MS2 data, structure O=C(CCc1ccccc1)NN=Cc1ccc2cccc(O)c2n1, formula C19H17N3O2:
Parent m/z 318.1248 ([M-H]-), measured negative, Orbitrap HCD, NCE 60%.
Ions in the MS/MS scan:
(41.9980 15);
(52.0187 19);
(130.0654 4);
(143.0369 26);
(144.0447 14);
(157.0525 9);
(158.0602 100);
(169.0398 33);
(186.0663 17)
